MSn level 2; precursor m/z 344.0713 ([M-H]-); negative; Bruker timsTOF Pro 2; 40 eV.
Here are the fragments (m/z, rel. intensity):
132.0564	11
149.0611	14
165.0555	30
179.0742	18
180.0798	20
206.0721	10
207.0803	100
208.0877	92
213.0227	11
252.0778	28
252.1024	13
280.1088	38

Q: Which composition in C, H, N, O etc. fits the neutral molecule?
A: C16H15N3O4S
Q: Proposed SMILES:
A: c1cc(C(=O)OCC)ccc1S(=O)(=O)Nc1ccc2cn[nH]c2c1
